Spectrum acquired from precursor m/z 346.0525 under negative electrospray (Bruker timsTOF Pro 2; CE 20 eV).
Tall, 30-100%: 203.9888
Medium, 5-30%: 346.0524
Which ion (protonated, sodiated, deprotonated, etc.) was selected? [M-H]-
Which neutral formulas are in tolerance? C14H18ClNO5S (+1.0 ppm), C17H11F2NO5 (-2.2 ppm), C12H15Cl2F4N3 (+5.4 ppm), C18H10ClN5O (+6.9 ppm), C15H16F3NOS2 (-8.0 ppm); 102 CHNOPSFCl formulas within 10 ppm
Formula: C14H18ClNO5S
Major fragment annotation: 203.9888 C7H7ClNO2S-
Deduced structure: Cc1ccc(S(=O)(=O)NC2(CC(=O)O)CCOCC2)c(Cl)c1
